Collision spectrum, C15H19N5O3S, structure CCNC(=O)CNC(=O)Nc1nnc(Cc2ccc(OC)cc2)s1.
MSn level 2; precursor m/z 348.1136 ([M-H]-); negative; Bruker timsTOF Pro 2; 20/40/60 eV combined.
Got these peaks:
72.986 63
127.052 598 C5H7N2O2-
163.010 40 C6H3N4S-
220.055 999 C10H10N3OS-
